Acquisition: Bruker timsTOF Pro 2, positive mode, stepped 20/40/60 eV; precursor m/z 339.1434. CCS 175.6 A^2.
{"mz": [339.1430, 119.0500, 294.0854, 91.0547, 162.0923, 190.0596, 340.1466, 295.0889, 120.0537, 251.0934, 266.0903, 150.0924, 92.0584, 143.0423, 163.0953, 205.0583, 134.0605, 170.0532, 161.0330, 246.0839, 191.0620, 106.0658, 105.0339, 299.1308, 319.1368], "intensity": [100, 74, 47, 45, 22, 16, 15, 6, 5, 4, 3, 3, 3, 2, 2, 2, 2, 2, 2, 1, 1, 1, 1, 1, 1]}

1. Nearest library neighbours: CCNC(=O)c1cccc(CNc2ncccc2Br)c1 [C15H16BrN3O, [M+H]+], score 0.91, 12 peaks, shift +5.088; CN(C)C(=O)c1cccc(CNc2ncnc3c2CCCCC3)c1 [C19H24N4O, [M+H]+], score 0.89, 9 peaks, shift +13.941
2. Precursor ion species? [M+H]+
3. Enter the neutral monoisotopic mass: 338.1354
4. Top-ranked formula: C16H17F3N4O
5. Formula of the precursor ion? C16H18F3N4O+
6. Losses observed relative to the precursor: C2H7N (dimethylamine or ethylamine) to 294.0854
7. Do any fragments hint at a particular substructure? 91.0547 = benzyl/tropylium
8. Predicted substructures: amide, benzene ring, pyrimidine, trifluoromethyl
9. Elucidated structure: c1c(CNc2nc(C)cc(C(F)(F)F)n2)cccc1C(=O)NCC
